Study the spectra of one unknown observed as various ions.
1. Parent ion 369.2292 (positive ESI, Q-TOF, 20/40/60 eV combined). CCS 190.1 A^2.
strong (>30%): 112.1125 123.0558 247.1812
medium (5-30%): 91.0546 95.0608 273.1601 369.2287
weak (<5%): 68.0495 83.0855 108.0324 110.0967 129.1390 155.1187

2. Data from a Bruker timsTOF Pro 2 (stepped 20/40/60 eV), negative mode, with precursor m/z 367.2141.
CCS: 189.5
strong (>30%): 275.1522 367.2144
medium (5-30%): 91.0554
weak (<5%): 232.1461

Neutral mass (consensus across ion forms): 368.2219 from 369.2292 as [M+H]+; 368.2214 from 367.2141 as [M-H]-
Question: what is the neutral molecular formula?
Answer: C21H28N4O2
Question: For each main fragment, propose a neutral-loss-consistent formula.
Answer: from the [M-H]- precursor, 275.1522 C14H19N4O2-, 232.1461 C13H18N3O-, 91.0554 C7H7-
Question: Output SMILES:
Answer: C(=O)(c1cn[nH]c1CC)N1CC(C)C(CCNC(=O)Cc2ccccc2)C1
Question: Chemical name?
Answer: rac-N-{2-[(3R,4R)-1-(5-ethyl-1H-pyrazole-4-carbonyl)-4-methylpyrrolidin-3-yl]ethyl}-2-phenylacetamide
